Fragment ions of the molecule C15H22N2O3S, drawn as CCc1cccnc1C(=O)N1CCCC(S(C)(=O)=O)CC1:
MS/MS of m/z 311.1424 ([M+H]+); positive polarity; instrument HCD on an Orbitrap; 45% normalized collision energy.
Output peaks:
Product m/z:
79.0541, 81.0698, 106.0650, 124.0756, 152.0705, 163.0866, 231.1493
Height:
3, 2, 100, 23, 18, 2, 7
